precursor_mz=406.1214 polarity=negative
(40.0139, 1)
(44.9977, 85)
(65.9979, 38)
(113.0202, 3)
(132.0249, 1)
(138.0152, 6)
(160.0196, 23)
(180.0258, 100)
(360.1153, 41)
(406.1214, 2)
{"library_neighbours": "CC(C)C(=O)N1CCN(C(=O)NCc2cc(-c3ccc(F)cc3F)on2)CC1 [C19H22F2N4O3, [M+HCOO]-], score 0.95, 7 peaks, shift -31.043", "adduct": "[M+HCOO]-", "formula": "C18H17F2N3O3", "fragments": "360.1153 C18H16F2N3O3-; 65.9979 C3NO-", "smiles": "Cc1noc(C)c1CCC(=O)NCc1cc(-c2ccc(F)cc2F)on1", "instrument": "Orbitrap ID-X", "collision_energy": "NCE 15/20/60 merged"}
